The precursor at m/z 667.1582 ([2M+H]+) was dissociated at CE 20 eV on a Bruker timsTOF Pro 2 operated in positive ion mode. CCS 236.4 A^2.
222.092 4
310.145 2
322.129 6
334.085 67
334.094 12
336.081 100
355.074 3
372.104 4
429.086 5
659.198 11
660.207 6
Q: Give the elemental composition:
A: C17H16ClNO4
Q: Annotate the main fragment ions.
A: 222.092 C15H12NO+
Q: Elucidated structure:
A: O1CCCOc2cc(Cl)c(NC(=O)c3ccoc3C3CC3)cc21
